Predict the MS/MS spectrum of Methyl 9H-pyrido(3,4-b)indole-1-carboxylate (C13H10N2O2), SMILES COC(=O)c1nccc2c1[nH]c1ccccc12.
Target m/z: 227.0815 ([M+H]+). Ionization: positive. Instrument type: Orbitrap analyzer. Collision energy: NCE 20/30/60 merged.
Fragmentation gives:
140.0491 (40), 167.0601 (89, C11H7N2+), 185.0710 (100, C11H9N2O+), 195.0552 (2, C12H7N2O+), 213.0660 (36, C12H9N2O2+), 227.0817 (60, C13H11N2O2+)
